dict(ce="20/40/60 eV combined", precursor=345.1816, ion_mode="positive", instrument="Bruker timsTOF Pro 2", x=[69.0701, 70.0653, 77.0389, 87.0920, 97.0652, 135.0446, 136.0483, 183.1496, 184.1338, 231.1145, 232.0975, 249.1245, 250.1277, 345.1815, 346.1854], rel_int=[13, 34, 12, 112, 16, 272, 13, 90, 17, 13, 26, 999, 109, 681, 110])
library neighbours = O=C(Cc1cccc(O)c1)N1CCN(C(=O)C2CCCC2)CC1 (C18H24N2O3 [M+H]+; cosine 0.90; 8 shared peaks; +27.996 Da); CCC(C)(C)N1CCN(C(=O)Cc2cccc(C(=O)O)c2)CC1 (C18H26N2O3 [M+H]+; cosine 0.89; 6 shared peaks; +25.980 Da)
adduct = [M+H]+
neutral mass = 344.1736
formula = C19H24N2O4
diagnostic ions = 135.0446 = methylenedioxybenzyl or methoxybenzoyl, 70.0653 = pyrrolinium (proline/pyrrolidine immonium)
rdbe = 9
smiles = C(=O)(Cc1ccc2c(c1)OCO2)NC1CCN(C(=O)C2CCCC2)C1
